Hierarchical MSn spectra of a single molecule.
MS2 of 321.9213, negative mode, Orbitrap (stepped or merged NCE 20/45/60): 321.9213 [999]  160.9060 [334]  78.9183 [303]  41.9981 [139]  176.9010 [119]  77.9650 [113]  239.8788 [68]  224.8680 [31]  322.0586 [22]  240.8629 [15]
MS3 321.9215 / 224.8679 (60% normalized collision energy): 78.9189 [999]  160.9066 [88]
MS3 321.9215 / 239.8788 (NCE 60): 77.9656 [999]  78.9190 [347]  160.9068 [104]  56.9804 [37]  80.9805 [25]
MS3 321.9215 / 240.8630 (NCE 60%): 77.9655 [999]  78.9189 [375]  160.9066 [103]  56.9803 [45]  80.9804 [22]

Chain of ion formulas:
C9H9BrNO3S2-, minus C5H7NO gives C4H2BrO2S2-
C9H9BrNO3S2-, minus C5H6O gives C4H3BrNO2S2-
- How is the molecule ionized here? [M-H]-
- Assigned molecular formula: C9H10BrNO3S2
- Putative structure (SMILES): O=S(=O)(NC(=O)C1(C)CC1)c1cc(Br)cs1
